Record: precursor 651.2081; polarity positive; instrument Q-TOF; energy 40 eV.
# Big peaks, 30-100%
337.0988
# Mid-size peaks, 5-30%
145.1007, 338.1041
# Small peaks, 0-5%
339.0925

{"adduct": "[2M+Na]+", "formula": "C17H18N2O2S", "smiles": "Cc1ccccc1C(NC(=O)c1cc(C(N)=O)cs1)C1CC1", "name": "N2-[cyclopropyl(2-methylphenyl)methyl]thiophene-2,4-dicarboxamide"}
